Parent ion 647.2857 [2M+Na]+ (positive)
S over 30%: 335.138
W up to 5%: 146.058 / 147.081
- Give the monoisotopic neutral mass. 312.1474
- Proposed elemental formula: C18H20N2O3
- Give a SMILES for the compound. CC1Cc2cc(CNC(=O)c3noc4c3CCCC4)ccc2O1
- Instrument: Bruker timsTOF Pro 2
- Collision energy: 40 eV
- Collision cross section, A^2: 268.1
